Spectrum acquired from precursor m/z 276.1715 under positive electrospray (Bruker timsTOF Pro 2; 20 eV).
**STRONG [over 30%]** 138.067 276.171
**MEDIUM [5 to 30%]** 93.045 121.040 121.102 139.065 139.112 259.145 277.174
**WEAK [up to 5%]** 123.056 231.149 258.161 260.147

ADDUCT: [M+H]+
FORMULA: C15H21N3O2
SMILES: NC(=O)c1cccc(NC(=O)CCC2CCCCC2)n1
